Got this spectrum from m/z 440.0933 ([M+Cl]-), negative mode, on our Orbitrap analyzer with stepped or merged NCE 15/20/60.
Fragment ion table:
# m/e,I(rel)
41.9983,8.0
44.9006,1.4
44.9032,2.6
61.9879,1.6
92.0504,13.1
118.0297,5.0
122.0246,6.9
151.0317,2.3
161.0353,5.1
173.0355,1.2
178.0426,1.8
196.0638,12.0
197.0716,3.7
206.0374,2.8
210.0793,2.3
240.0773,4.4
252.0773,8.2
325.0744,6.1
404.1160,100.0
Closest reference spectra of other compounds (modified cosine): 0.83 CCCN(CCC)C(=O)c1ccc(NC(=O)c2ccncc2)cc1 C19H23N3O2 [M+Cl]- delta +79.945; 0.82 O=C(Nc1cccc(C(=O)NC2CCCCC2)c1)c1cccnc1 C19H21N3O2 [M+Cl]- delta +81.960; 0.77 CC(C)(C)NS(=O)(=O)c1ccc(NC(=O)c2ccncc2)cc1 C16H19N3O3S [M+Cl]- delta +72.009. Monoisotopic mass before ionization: 405.1244. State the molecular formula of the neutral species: C23H20ClN3O2. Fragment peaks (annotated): 404.1160 C23H19ClN3O2-; 325.0744 C18H14ClN2O2-; 252.0773 C14H10N3O2-; 240.0773 C13H10N3O2-; 161.0353 C8H5N2O2-; 118.0297 C7H4NO-; 92.0504 C6H6N-; 41.9983 CNO-. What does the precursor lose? ClH (hydrogen chloride) to 404.1160. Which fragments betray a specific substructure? 41.9983 = cyanate. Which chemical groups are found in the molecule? amide, benzene ring, pyridine, aryl chloride. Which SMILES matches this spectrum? O=C(NCC1(c2ccc(Cl)cc2)CC1)c1ccc(NC(=O)c2ccncc2)cc1.
